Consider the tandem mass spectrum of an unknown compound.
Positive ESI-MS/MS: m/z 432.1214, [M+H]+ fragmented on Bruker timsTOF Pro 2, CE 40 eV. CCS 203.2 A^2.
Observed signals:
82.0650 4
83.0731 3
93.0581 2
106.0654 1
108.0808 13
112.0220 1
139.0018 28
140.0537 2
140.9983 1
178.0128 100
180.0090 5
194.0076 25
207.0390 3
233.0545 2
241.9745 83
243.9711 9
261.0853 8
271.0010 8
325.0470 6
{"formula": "C21H22FN3O2S2", "smiles": "Cc1ccccc1NC1CCN(S(=O)(=O)c2csc(-c3ccc(F)cc3)n2)CC1"}
